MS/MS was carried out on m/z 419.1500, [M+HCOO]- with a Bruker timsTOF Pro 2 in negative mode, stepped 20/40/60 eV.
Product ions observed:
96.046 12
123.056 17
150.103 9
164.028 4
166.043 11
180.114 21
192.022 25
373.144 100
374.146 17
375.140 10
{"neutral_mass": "374.1510", "candidate_formulas": "C17H22N6O2S (-1.9 ppm), C19H23ClN4O2 (+2.3 ppm), C21H23FO5 (-3.1 ppm), C11H28Cl2N8S (-4.5 ppm); 103 CHNOPSFCl formulas within 10 ppm", "formula": "C19H23ClN4O2", "neutral_losses": "CH2O2 (formic acid from the adduct) to 373.144", "smiles": "Cn1cc(C2(C)CN(C(=O)NC3CC3c3ccc(Cl)cc3)CCO2)cn1"}
